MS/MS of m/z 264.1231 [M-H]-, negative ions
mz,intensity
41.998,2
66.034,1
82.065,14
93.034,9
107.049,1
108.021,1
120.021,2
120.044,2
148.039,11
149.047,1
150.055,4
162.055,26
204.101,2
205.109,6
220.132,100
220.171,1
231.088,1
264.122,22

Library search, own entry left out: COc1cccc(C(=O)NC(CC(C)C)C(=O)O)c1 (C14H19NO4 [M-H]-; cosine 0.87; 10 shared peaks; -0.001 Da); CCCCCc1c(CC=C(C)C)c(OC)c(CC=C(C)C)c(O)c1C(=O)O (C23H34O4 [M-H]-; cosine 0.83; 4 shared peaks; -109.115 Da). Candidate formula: C14H19NO4. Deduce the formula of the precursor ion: C14H18NO4-. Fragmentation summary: 220.132 C13H18NO2-; 162.055 C9H8NO2-; 82.065 C5H8N-. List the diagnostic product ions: 41.998 = cyanate. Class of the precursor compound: Organic acids and derivatives > Carboxylic acids and derivatives > Amino acids, peptides, and analogues. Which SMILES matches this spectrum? COc1ccc(C(=O)NC(CC(C)C)C(=O)O)cc1. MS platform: Orbitrap ID-X. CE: 30% (normalized).
